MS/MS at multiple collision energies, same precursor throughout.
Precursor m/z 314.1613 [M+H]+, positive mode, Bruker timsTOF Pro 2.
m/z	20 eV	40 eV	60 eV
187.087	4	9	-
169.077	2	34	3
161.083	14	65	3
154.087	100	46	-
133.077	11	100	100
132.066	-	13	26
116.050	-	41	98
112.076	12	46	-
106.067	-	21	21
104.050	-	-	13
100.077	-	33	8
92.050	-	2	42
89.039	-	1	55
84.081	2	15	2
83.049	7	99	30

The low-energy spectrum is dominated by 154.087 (C8H12NO2+), the high-energy spectrum by 133.077 (C8H9N2+).
Propose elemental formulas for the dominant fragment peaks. 169.077 C11H9N2+; 161.083 C8H9N4+; 154.087 C8H12NO2+; 133.077 C8H9N2+; 116.050 C8H6N+; 112.076 C6H10NO+; 106.067 C7H8N+; 104.050 C7H6N+. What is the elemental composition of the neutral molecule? C16H19N5O2. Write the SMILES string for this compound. O=C(CCNC(=O)C1CCC1)Nc1ccccc1-n1ccnn1.
